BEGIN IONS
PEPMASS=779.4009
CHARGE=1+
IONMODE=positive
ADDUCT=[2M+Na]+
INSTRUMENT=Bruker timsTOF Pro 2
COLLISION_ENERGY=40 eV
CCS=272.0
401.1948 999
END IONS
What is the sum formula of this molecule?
C22H26N4O2
Give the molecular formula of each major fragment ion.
401.1948 C22H26N4NaO2+
Hydrogen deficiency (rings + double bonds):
12
